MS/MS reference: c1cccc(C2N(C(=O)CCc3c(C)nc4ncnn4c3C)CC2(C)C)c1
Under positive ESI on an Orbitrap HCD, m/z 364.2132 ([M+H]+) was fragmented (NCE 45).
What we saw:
364.214 3 C21H26N5O+
308.151 5 C17H18N5O+
232.120 17 C11H14N5O+
203.093 100 C10H11N4O+
163.062 6
161.082 34 C8H9N4+
106.065 3 C7H8N+
105.070 2
70.065 2 C4H8N+
